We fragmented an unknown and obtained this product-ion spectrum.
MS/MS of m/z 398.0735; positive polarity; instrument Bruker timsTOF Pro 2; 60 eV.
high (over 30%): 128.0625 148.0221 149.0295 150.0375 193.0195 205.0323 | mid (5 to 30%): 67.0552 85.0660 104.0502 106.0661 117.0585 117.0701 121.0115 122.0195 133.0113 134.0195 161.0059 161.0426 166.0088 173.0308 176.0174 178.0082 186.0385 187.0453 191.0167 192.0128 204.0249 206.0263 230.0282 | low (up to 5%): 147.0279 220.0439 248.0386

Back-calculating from [M+H]+, 398.0735 - 1.0073 yields a neutral mass of 397.0662 Da.
Formula: C17H19NO6S2, +2.1 ppm, RDBE 9 (one of 198 candidates at 10 ppm).
Given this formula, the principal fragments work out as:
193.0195 C9H7NO2S+, loss of C8H13O4S
176.0174 C9H6NOS+, loss of C8H14O5S
150.0375 C8H8NS+, loss of C9H12O6S
149.0295 C8H7NS+, loss of C9H13O6S
148.0221 C8H6NS+, loss of C9H14O6S
Assigned: 5-[2-(oxane-4-sulfonyl)propanamido]-1-benzothiophene-2-carboxylic acid / C17H19NO6S2 / CC(C(=O)Nc1ccc2sc(C(=O)O)cc2c1)S(=O)(=O)C1CCOCC1
